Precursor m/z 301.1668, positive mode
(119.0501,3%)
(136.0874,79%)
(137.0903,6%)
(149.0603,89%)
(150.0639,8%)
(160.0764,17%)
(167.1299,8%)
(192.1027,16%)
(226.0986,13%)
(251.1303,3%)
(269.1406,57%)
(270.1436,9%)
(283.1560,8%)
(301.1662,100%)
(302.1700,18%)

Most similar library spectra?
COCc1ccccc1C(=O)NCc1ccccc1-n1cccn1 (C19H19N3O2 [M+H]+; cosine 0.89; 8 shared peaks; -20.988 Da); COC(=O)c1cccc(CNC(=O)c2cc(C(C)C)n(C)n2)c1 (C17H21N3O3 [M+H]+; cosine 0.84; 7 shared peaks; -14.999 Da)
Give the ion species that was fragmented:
[M+H]+
Formula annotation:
C16H20N4O2
Precursor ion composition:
C16H21N4O2+
Annotated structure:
COCc1ccccc1C(=O)NCCNc1ccc(C)nn1
Instrument:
Bruker timsTOF Pro 2
Energy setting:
20 eV
Collision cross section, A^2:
172.8
